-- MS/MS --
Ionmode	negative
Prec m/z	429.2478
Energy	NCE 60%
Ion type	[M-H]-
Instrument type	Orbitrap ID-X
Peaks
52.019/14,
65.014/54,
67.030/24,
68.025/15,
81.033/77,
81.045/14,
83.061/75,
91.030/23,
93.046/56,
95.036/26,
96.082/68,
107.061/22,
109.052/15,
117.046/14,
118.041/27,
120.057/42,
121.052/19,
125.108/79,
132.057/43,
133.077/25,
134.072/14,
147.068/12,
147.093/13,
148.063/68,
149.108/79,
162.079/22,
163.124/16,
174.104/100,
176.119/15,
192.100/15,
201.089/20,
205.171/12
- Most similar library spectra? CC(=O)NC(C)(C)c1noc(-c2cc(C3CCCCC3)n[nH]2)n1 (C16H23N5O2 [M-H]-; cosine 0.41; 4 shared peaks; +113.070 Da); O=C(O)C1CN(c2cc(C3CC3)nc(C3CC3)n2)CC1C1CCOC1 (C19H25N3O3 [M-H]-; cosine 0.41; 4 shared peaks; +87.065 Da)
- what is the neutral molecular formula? C19H30N10O2
- how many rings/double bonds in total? 10
- Proper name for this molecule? BTTAA
- Connectivity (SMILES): CC(C)(C)n1cc(CN(Cc2cn(CC(=O)O)nn2)Cc2cn(C(C)(C)C)nn2)nn1
